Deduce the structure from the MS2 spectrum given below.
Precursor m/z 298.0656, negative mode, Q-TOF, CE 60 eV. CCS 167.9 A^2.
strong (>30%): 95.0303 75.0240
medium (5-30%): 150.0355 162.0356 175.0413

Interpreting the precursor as [M-H]- gives M = 298.0656 + 1.0073, i.e. 299.0729 Da.
Elemental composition C14H15ClFNO3 (+1.4 ppm, RDBE 7), picked from 48 formulas within 10 ppm.
So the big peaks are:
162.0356 C9H5FNO-, loss of C5H9ClO2
150.0355 C8H5FNO-, loss of C6H9ClO2
95.0303 C6H4F-, loss of C8H10ClNO3
75.0240 C6H3-, loss of C8H11ClFNO3
Observed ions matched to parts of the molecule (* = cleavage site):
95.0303 *c1cccc(F)c1*
Formula C14H15ClFNO3 - structure O=C(NC1(C(=O)O)CCCCC1)c1cccc(F)c1Cl.
